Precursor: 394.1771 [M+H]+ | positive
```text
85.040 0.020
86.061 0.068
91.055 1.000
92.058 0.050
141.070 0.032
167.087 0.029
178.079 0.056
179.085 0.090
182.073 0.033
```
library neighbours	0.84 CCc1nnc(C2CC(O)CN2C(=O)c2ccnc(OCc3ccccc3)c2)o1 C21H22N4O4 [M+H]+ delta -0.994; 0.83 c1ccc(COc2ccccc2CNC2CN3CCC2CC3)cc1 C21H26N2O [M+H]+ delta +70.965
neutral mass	393.1689
formula	C22H23N3O4
smiles	Cc1nnc(C2CC(O)CN2C(=O)COc2ccccc2Cc2ccccc2)o1
instrument	Bruker timsTOF Pro 2
collision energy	60 eV
ccs	273.0
